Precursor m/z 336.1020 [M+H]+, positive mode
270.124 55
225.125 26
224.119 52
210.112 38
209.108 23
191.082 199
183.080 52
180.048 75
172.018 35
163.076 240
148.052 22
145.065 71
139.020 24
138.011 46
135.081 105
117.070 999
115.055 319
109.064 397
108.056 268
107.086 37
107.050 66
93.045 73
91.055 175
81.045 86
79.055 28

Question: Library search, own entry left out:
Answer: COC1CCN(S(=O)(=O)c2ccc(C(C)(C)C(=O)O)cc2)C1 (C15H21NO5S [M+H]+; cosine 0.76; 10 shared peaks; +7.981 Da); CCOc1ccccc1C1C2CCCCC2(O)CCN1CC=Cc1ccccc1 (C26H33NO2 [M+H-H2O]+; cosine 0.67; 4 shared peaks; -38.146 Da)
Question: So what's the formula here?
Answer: C15H17N3O4S
Question: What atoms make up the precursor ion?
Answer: C15H18N3O4S+
Question: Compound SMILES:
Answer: CC(C)(C(=O)O)c1ccc(S(=O)(=O)NCc2ncccn2)cc1
Question: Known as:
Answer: 2-methyl-2-(4-{[(pyrimidin-2-yl)methyl]sulfamoyl}phenyl)propanoic acid
Question: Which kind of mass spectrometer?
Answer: Bruker timsTOF Pro 2
Question: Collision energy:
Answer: 40 eV
Question: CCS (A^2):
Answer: 182.3
